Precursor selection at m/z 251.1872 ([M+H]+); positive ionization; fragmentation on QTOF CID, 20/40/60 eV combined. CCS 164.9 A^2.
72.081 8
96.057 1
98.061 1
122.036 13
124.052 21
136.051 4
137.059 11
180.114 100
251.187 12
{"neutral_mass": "250.1794", "formula": "C13H22N4O", "neutral_losses": "C4H9N (pyrrolidine) to 180.114", "smiles": "CC(C)Cc1cc(NC(=O)N2CCCC2)n(C)n1"}
